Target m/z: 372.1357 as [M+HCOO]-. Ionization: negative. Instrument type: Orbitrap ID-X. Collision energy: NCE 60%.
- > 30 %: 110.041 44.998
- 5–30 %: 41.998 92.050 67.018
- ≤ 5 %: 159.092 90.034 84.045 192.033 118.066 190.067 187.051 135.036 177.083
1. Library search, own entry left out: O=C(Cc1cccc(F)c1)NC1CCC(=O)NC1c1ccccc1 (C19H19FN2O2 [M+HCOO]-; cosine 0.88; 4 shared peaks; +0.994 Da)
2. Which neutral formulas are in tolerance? C8H16F3N9O2 (-1.2 ppm), C18H18FN3O2 (-2.5 ppm), C12H23ClFN3O4 (+4.2 ppm); 22 CHNOPSFCl formulas within 5 ppm
3. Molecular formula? C18H18FN3O2
4. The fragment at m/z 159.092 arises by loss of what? C9H8FNO4
5. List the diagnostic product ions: 41.998 = cyanate
6. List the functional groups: lactam, urea, benzene ring, aryl fluoride
7. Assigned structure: O=C(Nc1cccc(F)c1)NC1CCCN(c2ccccc2)C1=O
